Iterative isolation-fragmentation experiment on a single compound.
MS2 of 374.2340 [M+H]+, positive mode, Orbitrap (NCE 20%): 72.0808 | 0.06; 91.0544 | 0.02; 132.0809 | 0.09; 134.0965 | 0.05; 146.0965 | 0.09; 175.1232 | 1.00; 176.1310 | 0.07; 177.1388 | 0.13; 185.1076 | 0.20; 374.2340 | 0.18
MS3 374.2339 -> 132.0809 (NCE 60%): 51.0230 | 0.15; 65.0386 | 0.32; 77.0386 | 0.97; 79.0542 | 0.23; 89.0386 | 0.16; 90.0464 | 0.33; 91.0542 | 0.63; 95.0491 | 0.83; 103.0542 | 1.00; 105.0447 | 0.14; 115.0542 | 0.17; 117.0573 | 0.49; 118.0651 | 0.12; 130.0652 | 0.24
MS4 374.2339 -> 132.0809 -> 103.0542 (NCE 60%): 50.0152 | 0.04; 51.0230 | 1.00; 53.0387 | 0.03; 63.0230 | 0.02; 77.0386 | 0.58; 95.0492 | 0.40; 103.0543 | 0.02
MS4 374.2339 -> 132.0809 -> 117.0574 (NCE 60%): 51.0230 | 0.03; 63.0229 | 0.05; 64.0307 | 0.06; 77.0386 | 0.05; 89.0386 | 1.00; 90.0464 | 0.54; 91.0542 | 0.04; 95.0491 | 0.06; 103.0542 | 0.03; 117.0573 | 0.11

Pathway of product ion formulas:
C23H28N5+ -(C14H18N4)-> C9H10N+ -(CH3N)-> C8H7+
C23H28N5+ -(C14H18N4)-> C9H10N+ -(CH3)-> C8H7N+
Question: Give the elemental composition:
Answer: C23H27N5
Question: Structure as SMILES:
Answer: Cc1nn(-c2ccccc2)c(C)c1C=NN1CCN(Cc2ccccc2)CC1
Question: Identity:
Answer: SANT-1
